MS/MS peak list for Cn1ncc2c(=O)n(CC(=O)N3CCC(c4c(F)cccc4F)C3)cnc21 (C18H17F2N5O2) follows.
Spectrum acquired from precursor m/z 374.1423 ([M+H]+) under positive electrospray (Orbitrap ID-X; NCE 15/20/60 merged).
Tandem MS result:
│ m/z │ Intensität │ Zuordnung │
│ 133.0509 │ 215 │ C6H5N4+ │
│ 151.0614 │ 355 │ C6H7N4O+ │
│ 163.0615 │ 250 │ C7H7N4O+ │
│ 181.0721 │ 415 │  │
│ 184.0935 │ 333 │ C10H12F2N+ │
│ 191.0566 │ 1000 │ C8H7N4O2+ │
│ 374.1428 │ 28 │ C18H18F2N5O2+ │
